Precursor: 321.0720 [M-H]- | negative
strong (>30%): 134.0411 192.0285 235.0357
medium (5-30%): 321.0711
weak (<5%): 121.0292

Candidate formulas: C15H15FN2O3S (+1.7 ppm), C10H19ClN6S2 (-2.6 ppm), C15H15F5S (-6.8 ppm); 86 CHNOPSFCl formulas within 10 ppm. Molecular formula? C15H15FN2O3S. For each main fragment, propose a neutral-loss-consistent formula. 235.0357 C11H8FN2OS-; 192.0285 C10H7FNS-. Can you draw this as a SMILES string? C(CNC(=O)c1cnc(Cc2ccc(F)cc2)s1)C(=O)OC. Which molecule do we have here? methyl 3-({2-[(4-fluorophenyl)methyl]-1,3-thiazol-5-yl}formamido)propanoate. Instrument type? Bruker timsTOF Pro 2. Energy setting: 20/40/60 eV combined. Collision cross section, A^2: 178.4.
